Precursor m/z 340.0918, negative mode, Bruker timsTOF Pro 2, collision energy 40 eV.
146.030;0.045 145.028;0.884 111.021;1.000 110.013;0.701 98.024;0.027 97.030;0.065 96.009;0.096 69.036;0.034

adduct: [M-H]-
formula: C15H14F3N3O3
precursor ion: C15H13F3N3O3-
smiles: CC(NC(=O)Cn1[nH]c(=O)ccc1=O)c1ccc(C(F)(F)F)cc1
